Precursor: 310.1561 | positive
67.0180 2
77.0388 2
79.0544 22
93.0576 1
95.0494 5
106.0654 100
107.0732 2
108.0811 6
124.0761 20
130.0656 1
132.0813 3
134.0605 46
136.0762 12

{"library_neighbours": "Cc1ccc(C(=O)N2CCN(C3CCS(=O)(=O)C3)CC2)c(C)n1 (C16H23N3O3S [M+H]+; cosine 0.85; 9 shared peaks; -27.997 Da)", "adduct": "[M+H]+", "candidate_formulas": "C17H24ClNO2 (-2.4 ppm), C9H21FN7O2P (+3.2 ppm), C18H19N3O2 (+3.5 ppm); 14 CHNOPSFCl formulas within 5 ppm", "formula": "C18H19N3O2", "smiles": "Cc1ccc(C(=O)N2Cc3ccccc3CC2C(N)=O)c(C)n1", "instrument": "Orbitrap ID-X", "collision_energy": "NCE 60"}
